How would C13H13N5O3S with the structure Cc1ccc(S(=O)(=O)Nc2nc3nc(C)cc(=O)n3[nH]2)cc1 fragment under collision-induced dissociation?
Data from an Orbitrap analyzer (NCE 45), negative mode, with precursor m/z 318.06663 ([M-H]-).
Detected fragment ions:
m_z <- c(63.96191, 91.05472, 93.00885, 107.02451, 108.03235, 140.02211, 155.01644, 163.04913)
abundance <- c(0.10, 0.05, 0.08, 0.06, 0.08, 0.06, 1.00, 0.74)
annotation <- c("O2S-", "C7H7-", NA, NA, NA, NA, NA, NA)
